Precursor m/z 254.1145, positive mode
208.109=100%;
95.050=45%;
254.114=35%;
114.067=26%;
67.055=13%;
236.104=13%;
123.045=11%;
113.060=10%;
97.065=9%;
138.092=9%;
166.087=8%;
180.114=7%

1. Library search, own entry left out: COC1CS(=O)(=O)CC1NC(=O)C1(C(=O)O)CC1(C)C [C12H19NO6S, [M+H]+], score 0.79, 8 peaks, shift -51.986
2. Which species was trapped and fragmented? [M+H]+
3. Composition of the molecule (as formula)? C11H15N3O4
4. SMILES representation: CC(NC(=O)C1(C(=O)O)CC1(C)C)c1ncon1
5. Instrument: Bruker timsTOF Pro 2
6. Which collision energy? stepped 20/40/60 eV
7. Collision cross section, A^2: 154.7
